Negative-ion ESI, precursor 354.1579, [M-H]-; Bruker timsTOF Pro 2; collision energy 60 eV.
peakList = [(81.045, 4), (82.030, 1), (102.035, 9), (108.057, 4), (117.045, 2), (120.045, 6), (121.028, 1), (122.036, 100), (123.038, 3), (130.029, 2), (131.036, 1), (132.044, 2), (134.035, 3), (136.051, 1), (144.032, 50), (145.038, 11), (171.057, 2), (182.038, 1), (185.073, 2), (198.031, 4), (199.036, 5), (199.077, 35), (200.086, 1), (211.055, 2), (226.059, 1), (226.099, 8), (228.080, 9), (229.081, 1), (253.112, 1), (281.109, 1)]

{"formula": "C18H21N5O3", "smiles": "CNC(=O)Cn1nc(NC(=O)c2cccc(C(=O)NC3CC3)c2)cc1C"}
